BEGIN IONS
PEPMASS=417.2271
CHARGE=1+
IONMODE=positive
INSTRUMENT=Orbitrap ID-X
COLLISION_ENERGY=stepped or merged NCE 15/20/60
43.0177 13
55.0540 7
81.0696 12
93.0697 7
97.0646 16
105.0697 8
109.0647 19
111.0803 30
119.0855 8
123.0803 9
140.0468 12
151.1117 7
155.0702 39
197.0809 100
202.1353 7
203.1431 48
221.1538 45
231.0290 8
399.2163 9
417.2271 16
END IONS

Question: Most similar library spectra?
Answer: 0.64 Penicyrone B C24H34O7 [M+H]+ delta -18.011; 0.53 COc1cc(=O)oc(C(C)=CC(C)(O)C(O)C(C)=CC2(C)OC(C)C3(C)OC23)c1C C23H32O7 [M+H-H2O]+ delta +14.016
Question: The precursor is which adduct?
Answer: [M+H-H2O]+
Question: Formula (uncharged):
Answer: C24H34O7
Question: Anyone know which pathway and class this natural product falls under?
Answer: Polyketides > Linear polyketides
Question: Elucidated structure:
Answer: COc1c(C)c(C(C)(O)C(O)C(C)=CC(C)=CC2(C)OC(C)C3(C)OC23)oc(=O)c1C
Question: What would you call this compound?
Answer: Verrucosidinol
Question: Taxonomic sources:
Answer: Penicillium aurantiogriseum
